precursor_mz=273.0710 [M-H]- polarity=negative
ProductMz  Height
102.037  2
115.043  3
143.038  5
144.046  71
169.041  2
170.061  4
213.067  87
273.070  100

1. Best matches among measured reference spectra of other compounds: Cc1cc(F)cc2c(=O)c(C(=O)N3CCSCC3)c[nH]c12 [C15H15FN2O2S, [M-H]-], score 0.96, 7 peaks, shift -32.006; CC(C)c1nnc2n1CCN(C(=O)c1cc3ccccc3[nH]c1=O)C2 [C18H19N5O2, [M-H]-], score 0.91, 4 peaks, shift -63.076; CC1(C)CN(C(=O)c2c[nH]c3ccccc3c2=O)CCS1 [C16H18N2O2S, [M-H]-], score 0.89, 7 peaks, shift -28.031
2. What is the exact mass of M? 274.0776
3. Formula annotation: C14H14N2O2S
4. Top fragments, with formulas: 213.067 C12H9N2O2-; 144.046 C9H6NO-; 143.038 C9H5NO-; 115.043 C8H5N-
5. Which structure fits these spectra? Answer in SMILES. O=C(c1c[nH]c2ccccc2c1=O)N1CCSCC1
6. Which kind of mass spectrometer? Bruker timsTOF Pro 2
7. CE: stepped 20/40/60 eV
